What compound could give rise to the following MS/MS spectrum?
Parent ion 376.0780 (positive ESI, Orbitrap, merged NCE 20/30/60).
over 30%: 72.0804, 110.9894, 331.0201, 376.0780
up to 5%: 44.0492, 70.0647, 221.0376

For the [M+H]+ case the neutral comes to 376.0780 - 1.0073 = 375.0707 Da.
Only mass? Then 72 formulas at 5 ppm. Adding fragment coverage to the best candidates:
C22H11F2NO3 +0.1 ppm, 100%
C17H17N3O3S2 -1.1 ppm, 100%
C12H9F4N7O3 +1.1 ppm, 100%
Fragment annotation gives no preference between C17H17N3O3S2 and C22H11F2NO3; C17H17N3O3S2 is the formula (-1.1 ppm, RDBE 11).
Subformula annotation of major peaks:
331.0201 C15H11N2O3S2+, loss of dimethylamine or ethylamine (C2H7N)
110.9894 C5H3OS+, loss of C12H15N3O2S
72.0804 C4H10N+, loss of C13H8N2O3S2
Compound: CN(C)CCN(C(=O)c1cccs1)c1nc2cc3c(cc2s1)OCO3; Formula: C17H17N3O3S2
